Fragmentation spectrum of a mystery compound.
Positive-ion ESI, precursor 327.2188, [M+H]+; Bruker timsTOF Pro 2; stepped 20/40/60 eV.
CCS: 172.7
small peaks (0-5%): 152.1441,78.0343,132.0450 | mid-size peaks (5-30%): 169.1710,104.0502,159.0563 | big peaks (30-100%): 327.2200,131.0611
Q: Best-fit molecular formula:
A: C19H26N4O
Q: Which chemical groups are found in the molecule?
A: amide; secondary amine; pyridine; piperidine; pyrazole
Q: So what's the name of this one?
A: 1-{[3,4'-bipiperidin]-1-yl}-2-{pyrazolo[1,5-a]pyridin-3-yl}ethan-1-one
Q: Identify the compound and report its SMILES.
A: O=C(Cc1cnn2ccccc12)N1CCCC(C2CCNCC2)C1
